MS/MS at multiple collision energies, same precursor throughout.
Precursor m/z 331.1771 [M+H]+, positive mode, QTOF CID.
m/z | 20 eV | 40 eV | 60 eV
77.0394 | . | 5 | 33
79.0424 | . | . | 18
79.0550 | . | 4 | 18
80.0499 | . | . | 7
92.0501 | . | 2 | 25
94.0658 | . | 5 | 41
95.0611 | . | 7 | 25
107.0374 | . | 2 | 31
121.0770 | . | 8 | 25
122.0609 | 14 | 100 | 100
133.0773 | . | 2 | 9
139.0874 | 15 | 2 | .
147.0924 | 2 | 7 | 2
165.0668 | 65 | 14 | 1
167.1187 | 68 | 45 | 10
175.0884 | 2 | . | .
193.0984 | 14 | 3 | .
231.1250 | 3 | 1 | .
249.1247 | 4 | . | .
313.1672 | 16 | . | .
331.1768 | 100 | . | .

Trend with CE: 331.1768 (C17H23N4O3+) dominant early, 122.0609 (C7H8NO+) dominant late.
Question: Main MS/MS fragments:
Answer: 313.1672 C17H21N4O2+; 193.0984 C10H13N2O2+; 167.1187 C9H15N2O+; 165.0668 C8H9N2O2+; 139.0874 C7H11N2O+; 122.0609 C7H8NO+; 121.0770 C7H9N2+; 95.0611 C5H7N2+
Question: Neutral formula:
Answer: C17H22N4O3
Question: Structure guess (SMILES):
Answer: COc1cccc(CNC(=O)C2CCCOC2c2ccnn2C)n1
Question: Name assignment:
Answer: (2R,3R)-N-[(6-methoxypyridin-2-yl)methyl]-2-(1-methyl-1H-pyrazol-5-yl)oxane-3-carboxamide
